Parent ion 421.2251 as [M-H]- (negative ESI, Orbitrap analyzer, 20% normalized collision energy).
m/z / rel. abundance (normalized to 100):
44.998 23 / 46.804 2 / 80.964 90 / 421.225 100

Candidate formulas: C18H35ClF4N2O2 (+0.1 ppm), C24H30N4O3 (+1.4 ppm), C21H34ClF3N2O (+2.8 ppm), C19H31ClN8O (+3.4 ppm), C20H38O7S (-3.4 ppm); 40 CHNOPSFCl formulas within 5 ppm
Elemental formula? C20H38O7S
Class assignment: Fatty acid esters
Annotated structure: C(C)CCC(CC)COC(=O)CC(C(=O)OCC(CC)CCCC)S(=O)(=O)O
Name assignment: Docusate
